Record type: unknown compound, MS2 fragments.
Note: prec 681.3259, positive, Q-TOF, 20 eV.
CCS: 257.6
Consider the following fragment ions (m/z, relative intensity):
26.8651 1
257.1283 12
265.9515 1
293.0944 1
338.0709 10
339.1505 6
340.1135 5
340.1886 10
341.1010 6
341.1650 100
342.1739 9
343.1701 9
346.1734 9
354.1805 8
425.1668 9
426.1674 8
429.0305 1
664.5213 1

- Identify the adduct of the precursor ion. [2M+H]+
- What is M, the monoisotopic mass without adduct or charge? 340.1587
- State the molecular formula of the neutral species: C20H21FN2O2
- Identify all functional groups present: amide, benzene ring, piperidine, aryl fluoride
- Can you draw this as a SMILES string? Cc1cccc(NC(=O)C2CCN(C(=O)c3ccc(F)cc3)CC2)c1
